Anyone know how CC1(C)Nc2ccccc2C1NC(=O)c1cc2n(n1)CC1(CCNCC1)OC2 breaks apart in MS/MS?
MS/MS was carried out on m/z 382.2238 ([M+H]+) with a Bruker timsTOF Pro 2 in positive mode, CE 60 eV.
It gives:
MZ:130.066 h:27 assignment:C9H8N+
MZ:131.074 h:100 assignment:C9H9N+
MZ:146.097 h:79 assignment:C10H12N+
CCS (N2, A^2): 201.4
